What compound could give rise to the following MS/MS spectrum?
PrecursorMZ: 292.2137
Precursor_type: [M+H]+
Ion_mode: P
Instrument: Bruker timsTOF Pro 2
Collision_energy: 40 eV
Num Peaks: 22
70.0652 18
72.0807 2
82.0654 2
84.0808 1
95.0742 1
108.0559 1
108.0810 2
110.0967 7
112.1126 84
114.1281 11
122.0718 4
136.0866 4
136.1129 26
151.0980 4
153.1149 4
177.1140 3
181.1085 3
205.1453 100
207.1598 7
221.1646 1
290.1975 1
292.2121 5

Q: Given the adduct [M+H]+, what is the neutral mass? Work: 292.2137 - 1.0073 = 291.2064 Da.
My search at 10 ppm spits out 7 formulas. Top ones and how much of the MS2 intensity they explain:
C15H25N5O +1.8 ppm, 100%
C13H30N3O2P -3.9 ppm, 82%
C14H30ClN3O -4.5 ppm, 76%
C14H29NO5 +6.4 ppm, 82%
C15H25N5O accounts for the largest share of fragment intensity and is selected (+1.8 ppm, RDBE 6).
Which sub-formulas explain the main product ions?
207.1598 C11H19N4+, loss of C4H7NO
205.1453 C11H17N4+, loss of C4H9NO
136.1129 C9H14N+, loss of C6H12N4O
114.1281 C7H16N+, loss of C8H10N4O
112.1126 C7H14N+, loss of C8H12N4O
110.0967 C7H12N+, loss of C8H14N4O
70.0652 C4H8N+, loss of C11H18N4O
Interpreted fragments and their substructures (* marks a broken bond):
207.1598 *CCCC(*)N1CCC(c2nnc[nH]2)CC1
205.1453 *CCCC(*)N1CCC(c2nnc[nH]2)CC1
70.0652 *CN(*)C(C)C
Best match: 1'-(propan-2-yl)-4-(4H-1,2,4-triazol-3-yl)-[1,3'-bipiperidin]-2'-one (C15H25N5O), SMILES CC(C)N1CCCC(N2CCC(c3nnc[nH]3)CC2)C1=O
